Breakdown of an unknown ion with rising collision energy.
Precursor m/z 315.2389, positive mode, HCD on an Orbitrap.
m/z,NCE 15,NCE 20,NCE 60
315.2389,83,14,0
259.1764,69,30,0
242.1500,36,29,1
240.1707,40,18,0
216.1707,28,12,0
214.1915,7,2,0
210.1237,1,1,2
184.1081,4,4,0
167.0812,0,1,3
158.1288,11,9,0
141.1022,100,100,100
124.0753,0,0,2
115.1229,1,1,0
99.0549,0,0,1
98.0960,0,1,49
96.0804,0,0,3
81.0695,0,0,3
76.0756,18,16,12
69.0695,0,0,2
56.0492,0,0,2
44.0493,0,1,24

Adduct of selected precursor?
[M+H]+
Chemical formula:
C15H30N4O3
Resolved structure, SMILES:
COCCNC(=O)NCC1CCN(C(=O)NC(C)(C)C)CC1
